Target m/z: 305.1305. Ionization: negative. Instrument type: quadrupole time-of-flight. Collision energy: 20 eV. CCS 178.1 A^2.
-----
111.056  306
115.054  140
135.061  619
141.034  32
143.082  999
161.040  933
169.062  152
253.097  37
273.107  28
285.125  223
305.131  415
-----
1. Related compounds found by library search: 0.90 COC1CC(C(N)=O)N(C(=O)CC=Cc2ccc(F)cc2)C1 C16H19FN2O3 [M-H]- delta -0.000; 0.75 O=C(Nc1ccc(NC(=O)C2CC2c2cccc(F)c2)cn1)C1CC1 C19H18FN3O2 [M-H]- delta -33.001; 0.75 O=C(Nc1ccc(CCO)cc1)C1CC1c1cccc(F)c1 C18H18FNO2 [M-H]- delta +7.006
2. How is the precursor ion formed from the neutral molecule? [M-H]-
3. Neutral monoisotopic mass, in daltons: 306.1380
4. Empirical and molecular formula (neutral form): C16H19FN2O3
5. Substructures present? amide, methoxy, benzene ring, pyrrolidine, aryl fluoride
6. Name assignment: (2S,4S)-1-[4-(2-fluorophenyl)but-3-enoyl]-4-methoxypyrrolidine-2-carboxamide
7. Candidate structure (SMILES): COC1CC(C(N)=O)N(C(=O)CC=Cc2ccccc2F)C1
